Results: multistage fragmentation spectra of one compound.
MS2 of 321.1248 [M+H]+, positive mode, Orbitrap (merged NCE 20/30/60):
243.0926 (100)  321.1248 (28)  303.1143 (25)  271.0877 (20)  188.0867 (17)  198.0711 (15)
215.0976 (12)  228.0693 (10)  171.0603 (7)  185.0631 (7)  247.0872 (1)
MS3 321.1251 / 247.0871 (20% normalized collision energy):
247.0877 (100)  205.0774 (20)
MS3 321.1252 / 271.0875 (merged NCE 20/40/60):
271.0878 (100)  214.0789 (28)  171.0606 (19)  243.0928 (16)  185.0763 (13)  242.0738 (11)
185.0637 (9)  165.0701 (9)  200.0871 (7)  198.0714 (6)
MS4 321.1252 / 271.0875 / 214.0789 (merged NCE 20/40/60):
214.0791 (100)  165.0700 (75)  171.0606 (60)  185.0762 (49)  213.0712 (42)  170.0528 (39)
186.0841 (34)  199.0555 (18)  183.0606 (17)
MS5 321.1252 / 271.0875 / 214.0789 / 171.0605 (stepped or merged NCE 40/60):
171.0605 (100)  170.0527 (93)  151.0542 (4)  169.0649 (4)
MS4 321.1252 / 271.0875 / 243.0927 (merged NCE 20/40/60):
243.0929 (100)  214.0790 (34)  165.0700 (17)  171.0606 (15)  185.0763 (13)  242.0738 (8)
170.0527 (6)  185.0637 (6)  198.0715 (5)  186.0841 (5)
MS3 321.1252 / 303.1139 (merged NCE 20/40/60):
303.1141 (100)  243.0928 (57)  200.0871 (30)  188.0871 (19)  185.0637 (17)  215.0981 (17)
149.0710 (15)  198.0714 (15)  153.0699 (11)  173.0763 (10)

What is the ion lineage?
C16H18FN2O4+, minus FH7O3 gives C16H11N2O+
C16H18FN2O4+, minus CH6O2 gives C15H12FN2O2+, minus CO gives C14H12FN2O+
C16H18FN2O4+, minus H2O gives C16H16FN2O3+
Question: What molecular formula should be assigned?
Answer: C16H17FN2O4
Question: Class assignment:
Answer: Halobenzenes
Question: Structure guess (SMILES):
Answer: C1c2[nH][nH]c(=O)c2C(c2cccc(F)c2)C(C(=O)OC)C1(C)O
Question: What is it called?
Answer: methyl 4-(3-fluorophenyl)-3,6-dihydroxy-6-methyl-4,5,6,7-tetrahydro-1H-indazole-5-carboxylate
